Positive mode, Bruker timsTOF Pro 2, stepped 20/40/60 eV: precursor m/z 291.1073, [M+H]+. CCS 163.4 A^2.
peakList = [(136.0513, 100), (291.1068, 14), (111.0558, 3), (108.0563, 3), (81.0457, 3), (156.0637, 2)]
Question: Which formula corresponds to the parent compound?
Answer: C11H13F3N4O2
Question: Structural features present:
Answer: methoxy; urea; trifluoromethyl
Question: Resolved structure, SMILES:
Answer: COC1(C(F)(F)F)CN(C(=O)Nc2ccnnc2C)C1
Question: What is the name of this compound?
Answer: 3-methoxy-N-(3-methylpyridazin-4-yl)-3-(trifluoromethyl)azetidine-1-carboxamide
